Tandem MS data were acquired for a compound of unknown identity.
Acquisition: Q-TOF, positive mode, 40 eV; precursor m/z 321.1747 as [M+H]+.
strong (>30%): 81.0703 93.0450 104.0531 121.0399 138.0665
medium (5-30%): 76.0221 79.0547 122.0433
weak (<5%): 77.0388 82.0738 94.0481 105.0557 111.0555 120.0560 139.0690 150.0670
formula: C16H24N4OS
smiles: Cc1cnc(C(=O)NCC2(N3CCSCC3)CCCC2)cn1
